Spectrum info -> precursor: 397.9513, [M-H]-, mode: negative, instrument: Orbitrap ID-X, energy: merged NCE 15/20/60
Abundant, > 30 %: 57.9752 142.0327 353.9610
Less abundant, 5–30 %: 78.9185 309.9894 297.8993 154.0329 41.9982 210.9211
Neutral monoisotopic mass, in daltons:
398.9598
Assign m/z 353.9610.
C14H13BrNOS2-
List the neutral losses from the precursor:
CO2 (carbon dioxide) to 353.9610
What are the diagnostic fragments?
78.9185 = bromide; 41.9982 = cyanate
Formula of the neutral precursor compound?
C15H14BrNO3S2
Detected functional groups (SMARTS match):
carboxylic acid, lactam, thioether, benzene ring, aryl bromide
Report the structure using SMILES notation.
CC(C)C(C(=O)O)N1C(=O)C(=Cc2ccc(Br)cc2)SC1=S
Putative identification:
BH3I-1
